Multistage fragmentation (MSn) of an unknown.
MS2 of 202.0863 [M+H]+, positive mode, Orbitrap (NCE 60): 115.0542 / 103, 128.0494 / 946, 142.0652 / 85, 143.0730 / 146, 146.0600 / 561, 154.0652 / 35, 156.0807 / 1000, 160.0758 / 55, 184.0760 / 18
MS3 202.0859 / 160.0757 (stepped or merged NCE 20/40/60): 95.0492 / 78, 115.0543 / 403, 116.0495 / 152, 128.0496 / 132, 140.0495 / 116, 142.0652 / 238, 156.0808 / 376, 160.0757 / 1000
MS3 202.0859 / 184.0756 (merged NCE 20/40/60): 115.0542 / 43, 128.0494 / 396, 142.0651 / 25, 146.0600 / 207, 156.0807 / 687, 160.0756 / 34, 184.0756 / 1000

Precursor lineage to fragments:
C12H12NO2+, minus C2H2O gives C10H10NO+
C12H12NO2+, minus H2O gives C12H10NO+
1. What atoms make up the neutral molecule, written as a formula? C12H11NO2
2. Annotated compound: 2-quinolinepropanoic acid
3. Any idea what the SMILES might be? O=C(O)CCc1ccc2ccccc2n1
